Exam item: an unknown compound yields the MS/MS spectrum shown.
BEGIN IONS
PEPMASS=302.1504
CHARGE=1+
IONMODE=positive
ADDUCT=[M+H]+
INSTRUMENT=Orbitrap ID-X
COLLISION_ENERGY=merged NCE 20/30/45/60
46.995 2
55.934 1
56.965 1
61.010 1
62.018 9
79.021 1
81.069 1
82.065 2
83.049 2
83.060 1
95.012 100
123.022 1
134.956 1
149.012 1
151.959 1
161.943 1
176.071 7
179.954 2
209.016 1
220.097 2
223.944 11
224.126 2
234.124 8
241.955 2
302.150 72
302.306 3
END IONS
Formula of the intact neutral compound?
C16H19N3O3
Proposed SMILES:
C1CC1c1noc(CC2CCN(C(=O)c3ccco3)CC2)n1
